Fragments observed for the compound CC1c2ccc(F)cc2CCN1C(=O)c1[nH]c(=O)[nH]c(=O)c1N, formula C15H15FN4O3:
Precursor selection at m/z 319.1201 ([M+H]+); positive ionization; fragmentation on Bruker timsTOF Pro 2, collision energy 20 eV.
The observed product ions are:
s [over 30%]: [154.025 [C5H4N3O3+],166.103 [C10H13FN+],302.095 [C15H13FN3O3+],319.121 [C15H16FN4O3+]]
m [5 to 30%]: [149.077 [C10H10F+],150.075,181.036 [C6H5N4O3+],274.100 [C14H13FN3O2+],284.084 [C15H11FN3O2+]]
w [up to 5%]: [126.030,128.046 [C4H6N3O2+],301.111 [C15H14FN4O2+]]
Ion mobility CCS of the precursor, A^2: 172.2
